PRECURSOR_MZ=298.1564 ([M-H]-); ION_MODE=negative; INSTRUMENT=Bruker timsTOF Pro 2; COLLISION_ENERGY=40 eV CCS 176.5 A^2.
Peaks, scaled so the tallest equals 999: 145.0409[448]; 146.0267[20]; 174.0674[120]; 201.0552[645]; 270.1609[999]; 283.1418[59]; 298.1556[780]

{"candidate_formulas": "C17H21N3O2 (+1.0 ppm), C14H25ClF3N (+3.1 ppm), C11H23F2N3O4 (-6.6 ppm), C13H27ClFNO3 (-8.9 ppm), C13H17N9 (+10.0 ppm); 23 CHNOPSFCl formulas within 10 ppm", "formula": "C17H21N3O2", "fragments": "270.1609 C16H20N3O-, 201.0552 C10H7N3O2-, 174.0674 C9H8N3O-, 145.0409 C8H5N2O-", "smiles": "CN(CC1CCCCC1)C(=O)c1nc2ccccc2c(=O)[nH]1"}
